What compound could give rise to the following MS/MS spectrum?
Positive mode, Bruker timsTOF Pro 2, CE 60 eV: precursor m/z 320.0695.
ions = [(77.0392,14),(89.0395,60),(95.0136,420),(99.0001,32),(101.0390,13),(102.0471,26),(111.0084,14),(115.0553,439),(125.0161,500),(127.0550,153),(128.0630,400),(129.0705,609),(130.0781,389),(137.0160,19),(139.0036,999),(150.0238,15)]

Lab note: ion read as [M+H]+, so M = 320.0695 - 1.0073 = 319.0622 Da.
The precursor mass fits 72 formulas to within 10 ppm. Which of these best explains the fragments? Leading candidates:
C12H15FNO6P +0.4 ppm, 91%
C16H14ClNO4 +3.4 ppm, 91%
C15H14NO5P +4.0 ppm, 91%
C14H16ClF2NOS +4.1 ppm, 91%
C13H16F2NO2PS +4.6 ppm, 91%
The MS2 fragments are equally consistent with C16H14ClNO4 and with C15H14NO5P; C16H14ClNO4 is the formula (+3.4 ppm, RDBE 10).
So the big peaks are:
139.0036 C6H3O4+, loss of C10H12ClN
130.0781 C10H10+, loss of C6H5ClNO4
129.0705 C10H9+, loss of C6H6ClNO4
128.0630 C10H8+, loss of C6H7ClNO4
127.0550 C10H7+, loss of C6H8ClNO4
125.0161 C7H6Cl+, loss of C9H9NO4; chlorobenzyl
115.0553 C9H7+, loss of C7H8ClNO4
95.0136 C5H3O2+, loss of C11H12ClNO2
89.0395 C7H5+, loss of C9H10ClNO4
Pieces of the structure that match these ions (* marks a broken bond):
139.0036 *C(=O)c1ccc(C(=O)O)o1
125.0161 *C(*)c1ccccc1Cl
ID: O=C(O)c1ccc(C(=O)N2CCCC2c2ccccc2Cl)o1  FORMULA: C16H14ClNO4
